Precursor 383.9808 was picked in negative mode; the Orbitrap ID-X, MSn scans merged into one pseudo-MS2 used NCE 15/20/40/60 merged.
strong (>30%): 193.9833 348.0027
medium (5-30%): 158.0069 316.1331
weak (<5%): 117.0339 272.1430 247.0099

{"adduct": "[M+Cl]-", "neutral_mass": "349.0110", "formula": "C15H12ClN3OS2", "neutral_losses": "ClH (hydrogen chloride) to 348.0027", "groups": "amide, thioether, benzene ring, pyridine, thiazole, aryl chloride", "smiles": "CC(=O)Nc1nc(CSc2ccnc3cc(Cl)ccc23)cs1"}
